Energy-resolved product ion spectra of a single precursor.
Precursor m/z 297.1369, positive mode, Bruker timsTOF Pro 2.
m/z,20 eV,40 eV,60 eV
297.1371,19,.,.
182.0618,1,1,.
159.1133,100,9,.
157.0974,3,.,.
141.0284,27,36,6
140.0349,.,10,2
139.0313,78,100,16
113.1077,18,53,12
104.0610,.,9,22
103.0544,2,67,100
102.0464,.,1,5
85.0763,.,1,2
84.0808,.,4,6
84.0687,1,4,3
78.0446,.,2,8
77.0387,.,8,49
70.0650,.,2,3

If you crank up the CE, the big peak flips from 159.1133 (C7H15N2O2+) to 103.0544 (C8H7+).
Adduct: [M+H]+
Fragments: 159.1133 C7H15N2O2+; 139.0313 C8H8Cl+; 113.1077 C6H13N2+; 103.0544 C8H7+; 77.0387 C6H5+
Formula: C15H21ClN2O2
Smiles: CC(C(=O)O)N1CCN(C(C)c2ccc(Cl)cc2)CC1
